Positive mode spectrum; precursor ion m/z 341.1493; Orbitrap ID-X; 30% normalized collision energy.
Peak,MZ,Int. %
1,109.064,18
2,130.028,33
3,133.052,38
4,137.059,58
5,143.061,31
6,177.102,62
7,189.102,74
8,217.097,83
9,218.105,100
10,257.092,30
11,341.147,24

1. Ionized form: [M+H]+
2. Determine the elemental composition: C19H20N2O4
3. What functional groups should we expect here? methoxy; aniline nitrogen; benzene ring; pyridine
4. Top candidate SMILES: O(C)c1cc(-c2ccc3cc(OC)c(OC)cc3n2)c(N)cc1OC
